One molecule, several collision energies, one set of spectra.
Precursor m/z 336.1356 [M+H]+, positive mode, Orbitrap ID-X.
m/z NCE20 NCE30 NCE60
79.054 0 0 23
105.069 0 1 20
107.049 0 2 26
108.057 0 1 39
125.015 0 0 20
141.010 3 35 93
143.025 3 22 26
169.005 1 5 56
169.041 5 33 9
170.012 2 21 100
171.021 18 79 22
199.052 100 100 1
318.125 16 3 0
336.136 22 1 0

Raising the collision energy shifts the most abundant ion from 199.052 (C10H12ClO2+) to 170.012 (C8H7ClO2+).
Major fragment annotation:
318.125 C18H21ClNO2+, 199.052 C10H12ClO2+, 171.021 C8H8ClO2+, 170.012 C8H7ClO2+, 169.041 C9H10ClO+, 169.005 C8H6ClO2+, 143.025 C7H8ClO+, 141.010 C7H6ClO+
Which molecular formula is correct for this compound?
C18H22ClNO3
Proposed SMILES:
CCOc1c(CNCC(O)c2ccccc2)cc(Cl)cc1OC
